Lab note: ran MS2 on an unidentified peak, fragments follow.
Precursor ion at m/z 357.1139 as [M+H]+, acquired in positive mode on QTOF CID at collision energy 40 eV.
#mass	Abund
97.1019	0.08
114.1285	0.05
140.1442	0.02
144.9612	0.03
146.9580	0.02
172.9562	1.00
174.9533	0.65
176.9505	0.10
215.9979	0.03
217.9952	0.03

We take [M+H]+, so the intact neutral weighs 357.1139 - 1.0073 = 356.1066 Da.
We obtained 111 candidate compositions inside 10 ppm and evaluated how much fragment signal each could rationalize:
C10H21ClF4N4OS +1.5 ppm, 62%
C9H21F4N4O2PS +2.0 ppm, 64%
C17H22Cl2N2O2 +2.2 ppm, 65%
C16H22ClN2O3P +2.7 ppm, 65%
Result: C17H22Cl2N2O2 (+2.2 ppm, RDBE 7). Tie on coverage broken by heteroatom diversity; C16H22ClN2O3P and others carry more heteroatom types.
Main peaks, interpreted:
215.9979 C9H8Cl2NO+, loss of C8H15NO
172.9562 C7H3Cl2O+, loss of C10H20N2O
144.9612 C6H3Cl2+, loss of C11H20N2O2
114.1285 C7H16N+, loss of C10H7Cl2NO2
97.1019 C7H13+, loss of C10H10Cl2N2O2
Answer: C17H22Cl2N2O2, C1CCCCCC1NC(=O)C(C)NC(=O)c1cccc(Cl)c1Cl
